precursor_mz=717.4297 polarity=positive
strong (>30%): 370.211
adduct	[2M+Na]+
neutral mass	347.2209
formula	C19H29N3O3
precursor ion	C38H58N6NaO6+
instrument	Bruker timsTOF Pro 2
collision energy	40 eV
ccs	256.4
